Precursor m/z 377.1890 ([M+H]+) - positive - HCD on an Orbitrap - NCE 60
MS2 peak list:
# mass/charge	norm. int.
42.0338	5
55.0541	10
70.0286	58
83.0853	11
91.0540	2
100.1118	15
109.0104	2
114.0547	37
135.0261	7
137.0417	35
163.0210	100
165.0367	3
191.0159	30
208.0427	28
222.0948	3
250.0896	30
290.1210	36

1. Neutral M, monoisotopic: 376.1821
2. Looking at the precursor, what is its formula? C20H29N2O3S+
3. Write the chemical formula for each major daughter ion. 290.1210 C16H20NO2S+, 250.0896 C13H16NO2S+, 208.0427 C10H10NO2S+, 191.0159 C10H7O2S+, 163.0210 C9H7OS+, 137.0417 C8H9S+, 114.0547 C5H8NO2+, 70.0286 C3H4NO+
4. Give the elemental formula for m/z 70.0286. C3H4NO+
5. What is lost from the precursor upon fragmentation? C4H9NO (morpholine) to 290.1210
6. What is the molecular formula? C20H28N2O3S
7. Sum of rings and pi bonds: 8
8. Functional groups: amide, morpholine, thiophene
9. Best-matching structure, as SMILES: O=C(NC1CCCCC1)C1CCc2sc(C(=O)N3CCOCC3)cc2C1
10. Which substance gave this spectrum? N-CYCLOHEXYL-2-(MORPHOLINE-4-CARBONYL)-4,5,6,7-TETRAHYDRO-1-BENZOTHIOPHENE-5-CARBOXAMIDE
